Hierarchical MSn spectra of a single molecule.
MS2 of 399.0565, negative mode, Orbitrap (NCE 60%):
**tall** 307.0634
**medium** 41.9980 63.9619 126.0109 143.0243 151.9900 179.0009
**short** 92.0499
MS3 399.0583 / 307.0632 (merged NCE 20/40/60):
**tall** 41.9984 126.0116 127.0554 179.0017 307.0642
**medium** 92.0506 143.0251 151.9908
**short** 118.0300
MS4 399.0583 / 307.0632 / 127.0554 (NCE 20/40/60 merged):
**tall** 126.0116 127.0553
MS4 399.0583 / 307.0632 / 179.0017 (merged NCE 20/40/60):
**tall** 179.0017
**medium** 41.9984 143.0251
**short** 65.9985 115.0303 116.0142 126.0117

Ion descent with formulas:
C20H16ClN2O3S-, minus C2H4O2S gives C18H12ClN2O-, minus C8H5ClN2O gives C10H7-
C20H16ClN2O3S-, minus C2H4O2S gives C18H12ClN2O-, minus C10H8 gives C8H4ClN2O-
adduct: [M-H]-
formula: C20H17ClN2O3S
smiles: O=C(Nc1ccc(Cl)c(N2CCCS2(=O)=O)c1)c1cccc2ccccc12
